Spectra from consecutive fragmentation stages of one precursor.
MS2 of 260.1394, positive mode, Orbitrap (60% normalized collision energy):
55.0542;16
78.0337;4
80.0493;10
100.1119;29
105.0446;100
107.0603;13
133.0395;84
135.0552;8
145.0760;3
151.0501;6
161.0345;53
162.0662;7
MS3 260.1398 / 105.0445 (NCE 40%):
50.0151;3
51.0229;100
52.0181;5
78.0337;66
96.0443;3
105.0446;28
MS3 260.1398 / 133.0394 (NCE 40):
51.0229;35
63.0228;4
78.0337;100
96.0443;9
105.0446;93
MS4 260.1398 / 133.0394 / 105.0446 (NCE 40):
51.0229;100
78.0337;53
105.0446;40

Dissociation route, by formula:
C14H18N3O2+, minus C8H13NO2 gives C6H5N2+
C14H18N3O2+, minus C7H13NO gives C7H5N2O+, minus CO gives C6H5N2+
{"adduct": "[M+H]+", "formula": "C14H17N3O2", "smiles": "O=C1Cc2c(C(=O)N3CCCCCC3)ccnc2N1", "name": "4-(azepane-1-carbonyl)-1H,2H,3H-pyrrolo[2,3-b]pyridin-2-one"}
